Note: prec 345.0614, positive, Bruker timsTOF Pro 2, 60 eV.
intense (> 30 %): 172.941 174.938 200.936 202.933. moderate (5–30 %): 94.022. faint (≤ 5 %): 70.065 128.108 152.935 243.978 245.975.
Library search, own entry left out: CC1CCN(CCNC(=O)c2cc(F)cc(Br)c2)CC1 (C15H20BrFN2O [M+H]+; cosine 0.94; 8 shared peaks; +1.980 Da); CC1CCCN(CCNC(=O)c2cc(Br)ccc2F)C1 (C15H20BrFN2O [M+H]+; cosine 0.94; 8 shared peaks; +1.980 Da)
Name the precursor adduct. [M+H]+
Assigned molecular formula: C14H18BrFN2O2
For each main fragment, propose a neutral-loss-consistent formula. 243.978 C9H8BrFNO+; 200.936 C7H3BrFO+; 172.941 C6H3BrF+; 94.022 C6H3F+
Assigned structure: CC1COCCN1CCNC(=O)c1cccc(F)c1Br
